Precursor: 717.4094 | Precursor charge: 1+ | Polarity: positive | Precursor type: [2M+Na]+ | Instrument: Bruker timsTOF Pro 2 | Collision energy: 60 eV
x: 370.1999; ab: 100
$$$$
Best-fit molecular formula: C20H29NO4. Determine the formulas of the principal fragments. 370.1999 C20H29NNaO4+.
